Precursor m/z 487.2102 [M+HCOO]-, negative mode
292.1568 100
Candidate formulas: C21H37ClF2O3S (0.0 ppm), C23H35ClO6 (-0.5 ppm), C25H26N6O2 (+0.6 ppm), C13H29F2N10O3P (-2.2 ppm), C24H30F4O3 (-2.5 ppm); 67 CHNOPSFCl formulas within 5 ppm
Which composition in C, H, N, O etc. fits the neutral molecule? C25H26N6O2
Molecular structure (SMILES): N1(C(=O)Nc2ccc(OC)cc2)CCC2(C1)Nc1cccnc1N=C2NCc1ccccc1
Instrument: Orbitrap ID-X
CE: 20% (normalized)
